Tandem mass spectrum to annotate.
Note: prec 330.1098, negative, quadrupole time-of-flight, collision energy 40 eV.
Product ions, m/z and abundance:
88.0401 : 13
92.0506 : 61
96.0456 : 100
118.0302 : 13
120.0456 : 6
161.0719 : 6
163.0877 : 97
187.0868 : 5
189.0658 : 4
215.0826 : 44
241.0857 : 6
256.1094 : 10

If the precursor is [M-H]-, then M = 330.1098 + 1.0073 = 331.1171 Da.
Taking C16H17N3O5 from the 58 candidates at 10 ppm (+0.8 ppm error, RDBE 10).
So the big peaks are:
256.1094 C14H14N3O2-, loss of C2H2O3
215.0826 C12H11N2O2-, loss of C4H5NO3
163.0877 C9H11N2O-, loss of C7H5NO4
118.0302 C7H4NO-, loss of C9H12N2O4
96.0456 C5H6NO-, loss of C11H10N2O4
92.0506 C6H6N-, loss of C10H10N2O5
88.0401 C3H6NO2-, loss of C13H10N2O3
The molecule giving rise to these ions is c1cc(NC(=O)c2ncoc2CC)ccc1C(=O)NC(C)C(=O)O (C16H17N3O5).
